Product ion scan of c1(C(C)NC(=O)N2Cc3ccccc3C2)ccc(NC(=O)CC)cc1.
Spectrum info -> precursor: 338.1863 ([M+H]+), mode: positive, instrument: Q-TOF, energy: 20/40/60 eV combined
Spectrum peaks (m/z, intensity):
mass: [77.039,91.055,93.071,103.055,118.066,120.081,146.061,163.087,176.108,189.103]
intensity: [2,4,2,6,5,100,17,5,52,5]
annotation: ["C6H5+","C7H7+","C7H9+","C8H7+","C8H8N+","C8H10N+","C9H8NO+","C9H11N2O+","C11H14NO+","C11H13N2O+"]
